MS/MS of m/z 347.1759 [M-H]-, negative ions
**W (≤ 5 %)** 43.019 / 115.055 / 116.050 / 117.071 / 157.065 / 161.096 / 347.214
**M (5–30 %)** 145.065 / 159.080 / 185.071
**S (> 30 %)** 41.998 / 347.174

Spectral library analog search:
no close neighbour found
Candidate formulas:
C22H24N2O2 (-1.7 ppm), C15H24N8S (-3.7 ppm), C9H23F3N8O3 (-3.9 ppm), C17H27F3N2S (-4.4 ppm); 19 CHNOPSFCl formulas within 5 ppm
Molecular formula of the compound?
C22H24N2O2
Fragmentation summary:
185.071 C11H9N2O-; 161.096 C11H13O-; 159.080 C11H11O-; 145.065 C10H9O-; 41.998 CNO-
What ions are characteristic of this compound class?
41.998 = cyanate
Unsaturation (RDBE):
12
SMILES:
O=C(NCCc1c[nH]c2ccccc12)C1(c2ccccc2)CCOCC1
MS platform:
Orbitrap ID-X, MSn scans merged into one pseudo-MS2
Energy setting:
merged NCE 20/30/40/60
